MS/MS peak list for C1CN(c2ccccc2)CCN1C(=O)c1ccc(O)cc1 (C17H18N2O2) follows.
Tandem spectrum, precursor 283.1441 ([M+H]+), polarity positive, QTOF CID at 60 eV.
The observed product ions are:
m/z                  RelativeIntensity
-----------------------------------------
93.034               100
121.029              96
120.081              33
65.039               30
118.065              11
77.039               9
103.054              7
91.055               4
Ion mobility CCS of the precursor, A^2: 169.2
